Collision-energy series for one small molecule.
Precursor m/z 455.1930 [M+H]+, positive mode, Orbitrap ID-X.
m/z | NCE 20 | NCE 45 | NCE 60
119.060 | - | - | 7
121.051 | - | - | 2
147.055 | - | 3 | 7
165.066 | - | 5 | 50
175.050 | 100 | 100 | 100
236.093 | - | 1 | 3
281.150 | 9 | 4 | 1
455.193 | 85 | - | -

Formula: C24H22N8O2
Smiles: c1ccc2c(c1)C(CCNC(=O)c1ccc3[nH]c(=O)n(C)c3c1)CN2c1ncnc2[nH]ncc12
